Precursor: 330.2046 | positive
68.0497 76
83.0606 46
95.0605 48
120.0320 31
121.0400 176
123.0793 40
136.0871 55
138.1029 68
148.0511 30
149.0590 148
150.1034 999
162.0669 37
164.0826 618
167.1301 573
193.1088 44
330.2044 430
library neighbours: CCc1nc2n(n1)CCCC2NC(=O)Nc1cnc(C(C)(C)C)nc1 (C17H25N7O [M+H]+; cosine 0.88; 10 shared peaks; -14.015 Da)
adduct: [M+H]+
neutral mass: 329.1964
formula: C16H23N7O
precursor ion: C16H24N7O+
fragments: 167.1301 C8H15N4+, 164.0826 C8H10N3O+, 150.1034 C8H12N3+
smiles: CCc1nc2n(n1)CCCC2NC(=O)Nc1ccc(N(C)C)nc1
name: 1-[6-(dimethylamino)pyridin-3-yl]-3-{2-ethyl-5H,6H,7H,8H-[1,2,4]triazolo[1,5-a]pyridin-8-yl}urea
instrument: Bruker timsTOF Pro 2
collision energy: stepped 20/40/60 eV
ccs: 184.6
